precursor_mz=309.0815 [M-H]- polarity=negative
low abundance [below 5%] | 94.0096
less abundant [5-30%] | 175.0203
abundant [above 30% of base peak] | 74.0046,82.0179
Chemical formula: C13H12F2N4O3
Assign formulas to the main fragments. 94.0096 C5HFN-
Structure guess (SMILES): O=C(NC1COCC1Oc1cn[nH]c1)c1ncc(F)cc1F
MS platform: Bruker timsTOF Pro 2
CE: 60 eV
Collision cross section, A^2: 165.9
